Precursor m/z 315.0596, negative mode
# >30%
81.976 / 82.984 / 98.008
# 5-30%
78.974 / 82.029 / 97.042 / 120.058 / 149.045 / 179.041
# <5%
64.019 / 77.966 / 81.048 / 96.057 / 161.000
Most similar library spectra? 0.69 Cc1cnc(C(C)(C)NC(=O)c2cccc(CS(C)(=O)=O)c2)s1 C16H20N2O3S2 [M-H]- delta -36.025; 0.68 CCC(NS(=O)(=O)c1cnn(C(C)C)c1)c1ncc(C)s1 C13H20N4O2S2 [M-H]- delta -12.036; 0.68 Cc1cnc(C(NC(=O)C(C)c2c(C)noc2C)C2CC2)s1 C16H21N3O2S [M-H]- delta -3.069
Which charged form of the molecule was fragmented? [M-H]-
Formula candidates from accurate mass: C9H16ClF2N4O2P (+0.4 ppm), C11H16N4O3S2 (+1.6 ppm), C8H15ClF2N6OS (-5.0 ppm); 79 CHNOPSFCl formulas within 10 ppm
State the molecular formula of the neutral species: C11H16N4O3S2
Product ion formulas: 98.008 C4H4NS-; 82.984 C3HNS-; 82.029 C4H4NO-; 81.976 C3NS-; 78.974 HNO2S-
Elucidated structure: Cc1cnc(C(C)(C)NS(=O)(=O)c2c(N)noc2C)s1
Instrument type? Bruker timsTOF Pro 2
Collision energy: 60 eV
Collision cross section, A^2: 167.7
